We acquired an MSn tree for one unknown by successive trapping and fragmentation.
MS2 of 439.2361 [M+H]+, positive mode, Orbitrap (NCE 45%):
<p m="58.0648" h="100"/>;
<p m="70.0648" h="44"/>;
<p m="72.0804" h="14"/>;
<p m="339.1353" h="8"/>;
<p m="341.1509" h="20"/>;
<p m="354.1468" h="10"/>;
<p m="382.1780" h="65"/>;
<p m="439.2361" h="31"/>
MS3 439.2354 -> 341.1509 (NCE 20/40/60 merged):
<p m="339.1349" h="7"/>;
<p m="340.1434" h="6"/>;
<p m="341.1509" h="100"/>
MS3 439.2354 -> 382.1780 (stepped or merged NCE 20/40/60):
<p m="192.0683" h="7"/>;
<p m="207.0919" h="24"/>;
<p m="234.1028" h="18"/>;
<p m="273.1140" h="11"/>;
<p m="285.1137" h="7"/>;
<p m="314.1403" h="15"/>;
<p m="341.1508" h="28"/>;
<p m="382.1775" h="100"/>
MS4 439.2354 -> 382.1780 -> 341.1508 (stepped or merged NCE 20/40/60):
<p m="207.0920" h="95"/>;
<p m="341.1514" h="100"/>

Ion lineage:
C25H27N8+ -(C5H10N2)-> C20H17N6+
C25H27N8+ -(C3H7N)-> C22H20N7+ -(C2H3N)-> C20H17N6+
Question: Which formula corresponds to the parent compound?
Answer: C25H26N8
Question: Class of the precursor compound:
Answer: Piperazines
Question: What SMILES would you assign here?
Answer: Cc1nc(-c2cnn(C)c2)nc2c1[nH]c1ncc(-c3ccc(N4CCN(C)CC4)cc3)cc12
